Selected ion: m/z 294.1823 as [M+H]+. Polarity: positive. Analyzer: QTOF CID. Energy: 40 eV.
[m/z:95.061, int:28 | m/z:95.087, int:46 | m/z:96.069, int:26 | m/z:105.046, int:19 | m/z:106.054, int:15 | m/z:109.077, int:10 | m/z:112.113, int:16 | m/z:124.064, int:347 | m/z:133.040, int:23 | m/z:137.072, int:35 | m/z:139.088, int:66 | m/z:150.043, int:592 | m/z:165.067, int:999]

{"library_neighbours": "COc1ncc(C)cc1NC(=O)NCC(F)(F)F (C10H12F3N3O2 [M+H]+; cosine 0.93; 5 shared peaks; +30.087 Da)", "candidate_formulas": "C8H23N9OS (+1.4 ppm), C14H28ClNO3 (-2.6 ppm), C15H23N3O3 (+3.7 ppm), C13H25F2N3S (+4.4 ppm), C10H21F2N7O (-8.7 ppm); 14 CHNOPSFCl formulas within 10 ppm", "formula": "C15H23N3O3", "smiles": "COc1ncc(C)cc1NC(=O)NCC1(O)CCCCC1"}
